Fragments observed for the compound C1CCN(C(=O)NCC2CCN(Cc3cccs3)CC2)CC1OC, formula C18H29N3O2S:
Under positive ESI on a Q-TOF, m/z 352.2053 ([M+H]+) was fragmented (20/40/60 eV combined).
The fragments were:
84.082:3; 97.011:100; 116.107:15; 142.087:2; 237.106:77; 352.206:23.
